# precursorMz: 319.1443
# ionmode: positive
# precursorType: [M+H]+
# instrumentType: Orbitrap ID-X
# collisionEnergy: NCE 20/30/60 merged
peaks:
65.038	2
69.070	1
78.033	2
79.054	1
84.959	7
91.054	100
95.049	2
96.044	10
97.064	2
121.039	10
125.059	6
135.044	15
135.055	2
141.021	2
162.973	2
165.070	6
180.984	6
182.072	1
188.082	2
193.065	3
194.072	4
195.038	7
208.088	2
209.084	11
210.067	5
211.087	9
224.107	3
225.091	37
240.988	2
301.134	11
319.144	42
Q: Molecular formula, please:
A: C20H18N2O2
Q: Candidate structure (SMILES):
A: c1(N(Cc2ccccc2)C(=O)c2cccc(OC)c2)ccccn1
Q: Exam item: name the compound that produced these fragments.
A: N-benzyl-3-methoxy-N-(2-pyridinyl)benzamide
